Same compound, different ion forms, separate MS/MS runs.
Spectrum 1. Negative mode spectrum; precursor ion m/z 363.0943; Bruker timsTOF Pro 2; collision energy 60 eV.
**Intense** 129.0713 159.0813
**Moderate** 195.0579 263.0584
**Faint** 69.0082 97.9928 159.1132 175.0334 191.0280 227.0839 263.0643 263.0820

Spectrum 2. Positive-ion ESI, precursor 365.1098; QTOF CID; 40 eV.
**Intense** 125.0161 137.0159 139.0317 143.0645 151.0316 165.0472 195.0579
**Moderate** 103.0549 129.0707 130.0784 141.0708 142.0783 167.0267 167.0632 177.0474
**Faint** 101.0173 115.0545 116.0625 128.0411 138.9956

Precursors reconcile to 364.1016 from 363.0943 as [M-H]-; 364.1025 from 365.1098 as [M+H]+.
Determine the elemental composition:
C18H21ClN2O2S
Main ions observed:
from the [M+H]+ precursor, 165.0472 C10H10Cl+, 151.0316 C9H8Cl+, 143.0645 C6H11N2S+, 139.0317 C6H7N2S+, 125.0161 C5H5N2S+
Connectivity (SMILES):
CC(C)c1cnc(NC(=O)C2(c3ccc(Cl)cc3)CCOCC2)s1
